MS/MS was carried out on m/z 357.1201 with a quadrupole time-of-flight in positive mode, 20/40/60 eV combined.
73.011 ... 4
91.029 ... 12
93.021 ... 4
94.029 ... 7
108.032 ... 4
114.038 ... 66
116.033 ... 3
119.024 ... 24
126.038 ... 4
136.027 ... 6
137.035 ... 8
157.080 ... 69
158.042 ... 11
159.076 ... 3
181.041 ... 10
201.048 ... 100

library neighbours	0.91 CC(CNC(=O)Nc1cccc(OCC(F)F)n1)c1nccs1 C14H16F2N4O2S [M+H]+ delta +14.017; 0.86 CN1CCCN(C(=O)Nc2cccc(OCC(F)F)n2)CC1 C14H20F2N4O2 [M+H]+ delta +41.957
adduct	[M+H]+
neutral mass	356.1119
formula	C15H18F2N4O2S
fragments	158.042 C7H6F2NO+; 157.080 C7H13N2S+; 119.024 C6H3N2O+; 114.038 C5H8NS+; 91.029 C5H3N2+
smiles	Cc1cnc(CCN(C)C(=O)Nc2cccc(OCC(F)F)n2)s1
